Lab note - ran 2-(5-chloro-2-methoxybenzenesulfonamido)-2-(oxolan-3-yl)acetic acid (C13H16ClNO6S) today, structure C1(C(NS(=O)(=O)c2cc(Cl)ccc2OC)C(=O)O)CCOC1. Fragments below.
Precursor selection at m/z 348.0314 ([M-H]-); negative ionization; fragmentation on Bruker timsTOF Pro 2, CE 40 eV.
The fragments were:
"77.9659","3" "NO2S-"
"111.0011","100" "C6H4Cl-"
"140.9986","10"
"141.0113","31" "C7H6ClO-"
"187.9579","2" "C6H3ClNO2S-"
"204.9724","7" "C7H6ClO3S-"
"219.9848","32" "C7H7ClNO3S-"
CCS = 172.7
